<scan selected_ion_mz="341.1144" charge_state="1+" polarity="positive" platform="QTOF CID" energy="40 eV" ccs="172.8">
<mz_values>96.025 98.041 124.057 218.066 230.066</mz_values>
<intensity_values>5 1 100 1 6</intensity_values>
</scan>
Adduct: [M+H]+
Which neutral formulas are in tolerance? C11H13F5N6O (+0.1 ppm), C10H18ClFN6O4 (+2.7 ppm), C14H12F4N6 (+3.4 ppm), C9H18F5N4O2P (-4.8 ppm); 85 CHNOPSFCl formulas within 10 ppm
Which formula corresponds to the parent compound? C14H12F4N6
Ring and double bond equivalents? 10
Molecular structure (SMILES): n1c(C)cc(NCCc2ccc(F)cn2)n2nc(C(F)(F)F)nc12
